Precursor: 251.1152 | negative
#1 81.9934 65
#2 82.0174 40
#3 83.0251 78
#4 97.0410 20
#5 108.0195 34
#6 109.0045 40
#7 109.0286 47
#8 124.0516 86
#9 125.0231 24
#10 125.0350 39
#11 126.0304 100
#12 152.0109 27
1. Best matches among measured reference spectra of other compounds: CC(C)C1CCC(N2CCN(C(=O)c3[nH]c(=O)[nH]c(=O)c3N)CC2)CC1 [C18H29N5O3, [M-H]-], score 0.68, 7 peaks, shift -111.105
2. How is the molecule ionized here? [M-H]-
3. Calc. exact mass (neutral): 252.1222
4. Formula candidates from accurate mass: C11H16N4O3 (+0.9 ppm), C11H24O2S2 (+2.8 ppm), C8H17FN4O4 (-3.6 ppm), C9H21N2O4P (-5.6 ppm); 11 CHNOPSFCl formulas within 10 ppm
5. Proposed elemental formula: C11H16N4O3
6. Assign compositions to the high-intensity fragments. 152.0109 C5H2N3O3-; 126.0304 C4H4N3O2-; 124.0516 C5H6N3O-; 109.0045 C4HN2O2-; 108.0195 C4H2N3O-; 97.0410 C4H5N2O-; 83.0251 C3H3N2O-; 82.0174 C3H2N2O-
7. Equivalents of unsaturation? 6
8. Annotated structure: CC1(C)CC1N(C)C(=O)c1[nH]c(=O)[nH]c(=O)c1N
9. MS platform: Bruker timsTOF Pro 2
10. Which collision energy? 40 eV
11. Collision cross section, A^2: 155.9
